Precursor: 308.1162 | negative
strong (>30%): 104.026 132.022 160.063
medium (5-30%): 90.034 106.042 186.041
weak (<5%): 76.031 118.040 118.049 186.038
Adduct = [M-H]-
Neutral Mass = 309.1226
Candidate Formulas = C10H21Cl2N7 (-0.2 ppm), C16H15N5O2 (+2.9 ppm), C12H20FNO7 (+3.5 ppm); 31 CHNOPSFCl formulas within 10 ppm
Formula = C16H15N5O2
Fragments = 186.041 C8H4N5O-; 160.063 C7H6N5-
Smiles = n1ccccc1-c1nnc(NC(=O)Cc2cccc(OC)c2)[nH]1
Instrument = Bruker timsTOF Pro 2
Collision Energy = 60 eV
Ccs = 171.3
